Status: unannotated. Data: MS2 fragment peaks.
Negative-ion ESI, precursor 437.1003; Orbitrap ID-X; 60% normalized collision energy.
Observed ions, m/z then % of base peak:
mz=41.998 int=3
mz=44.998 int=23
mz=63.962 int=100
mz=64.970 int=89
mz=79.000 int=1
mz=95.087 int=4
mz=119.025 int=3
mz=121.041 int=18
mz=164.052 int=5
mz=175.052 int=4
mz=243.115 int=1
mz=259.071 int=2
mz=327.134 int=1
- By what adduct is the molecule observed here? [M+HCOO]-
- Computed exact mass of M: 392.1018
- Which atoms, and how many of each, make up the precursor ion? C17H20F3N2O6S-
- What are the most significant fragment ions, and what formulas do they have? 175.052 C9H7N2O2-, 121.041 C6H5N2O-, 95.087 C7H11-, 64.970 HO2S-, 63.962 O2S-
- Propose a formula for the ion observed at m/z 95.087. C7H11-
- Mass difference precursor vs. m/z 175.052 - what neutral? C8H13F3O4S
- Which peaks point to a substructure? 41.998 = cyanate
- What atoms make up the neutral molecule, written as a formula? C16H19F3N2O4S
- Sum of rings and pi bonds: 7
- Notes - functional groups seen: amide, pyridine, trifluoromethyl
- Structure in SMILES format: O=C(NCc1ccc(OCC(F)(F)F)nc1)C1CC12CCS(=O)(=O)CC2
